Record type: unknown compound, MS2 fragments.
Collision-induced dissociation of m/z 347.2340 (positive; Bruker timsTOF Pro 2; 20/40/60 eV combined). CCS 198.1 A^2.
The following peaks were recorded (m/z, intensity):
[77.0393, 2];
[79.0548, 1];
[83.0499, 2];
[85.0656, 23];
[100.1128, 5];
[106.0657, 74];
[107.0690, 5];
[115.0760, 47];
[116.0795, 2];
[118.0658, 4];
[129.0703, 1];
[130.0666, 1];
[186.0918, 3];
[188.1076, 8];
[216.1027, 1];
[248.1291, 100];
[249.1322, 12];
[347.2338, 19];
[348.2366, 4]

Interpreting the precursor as [M+H]+ gives M = 347.2340 - 1.0073, i.e. 346.2267 Da.
Entry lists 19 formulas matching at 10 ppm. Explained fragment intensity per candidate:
C13H30N8OS +1.1 ppm, 72%
C20H30N2O3 +3.1 ppm, 92%
C14H31N6O2P +6.1 ppm, 88%
C13H27FN8O2 +7.6 ppm, 88%
C20H30N2O3 was retained as the molecular formula: +3.1 ppm, RDBE 7, best fragment agreement.
Breaking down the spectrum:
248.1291 C14H18NO3+, loss of C6H13N
188.1076 C12H14NO+, loss of C8H17NO2
118.0658 C8H8N+, loss of C12H23NO3
115.0760 C6H11O2+, loss of C14H20N2O
106.0657 C7H8N+, loss of C13H23NO3
100.1128 C6H14N+, loss of C14H17NO3
85.0656 C5H9O+, loss of C15H22N2O2
Bond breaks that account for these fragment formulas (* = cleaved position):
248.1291 *Cc1ccc(NC(=O)C2(OC)CCOCC2)cc1
115.0760 *C1(OC)CCOCC1
106.0657 *Cc1ccc(N*)cc1
100.1128 *N1CCCC(C)C1
The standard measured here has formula C20H30N2O3 and structure COC1(C(=O)Nc2ccc(CN3CCCC(C)C3)cc2)CCOCC1.
